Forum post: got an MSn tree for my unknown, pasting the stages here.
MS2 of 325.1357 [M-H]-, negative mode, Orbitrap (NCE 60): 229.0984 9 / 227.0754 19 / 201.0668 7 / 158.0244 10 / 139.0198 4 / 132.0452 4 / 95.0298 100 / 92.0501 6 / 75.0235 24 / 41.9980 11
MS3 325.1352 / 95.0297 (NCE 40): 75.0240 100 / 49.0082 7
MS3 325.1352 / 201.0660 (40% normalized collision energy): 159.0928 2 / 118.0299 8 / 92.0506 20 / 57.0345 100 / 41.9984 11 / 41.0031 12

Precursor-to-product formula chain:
C19H18FN2O2-, minus C13H14N2O2 gives C6H4F-
C19H18FN2O2-, minus C8H9F gives C11H9N2O2-
FORMULA: C19H19FN2O2
SMILES: O=C(Nc1ccc(CC(=O)N2CCCC2)cc1)c1cccc(F)c1
